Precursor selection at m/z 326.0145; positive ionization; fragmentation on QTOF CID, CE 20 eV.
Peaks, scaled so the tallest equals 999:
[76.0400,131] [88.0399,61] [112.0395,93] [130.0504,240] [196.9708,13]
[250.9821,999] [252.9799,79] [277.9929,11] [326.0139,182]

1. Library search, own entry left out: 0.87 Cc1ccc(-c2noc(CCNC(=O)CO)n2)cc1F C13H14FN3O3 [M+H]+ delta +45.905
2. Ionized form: [M+H]+
3. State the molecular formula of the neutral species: C12H12BrN3O3
4. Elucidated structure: C(=O)(CO)NCCc1nc(-c2cccc(Br)c2)no1
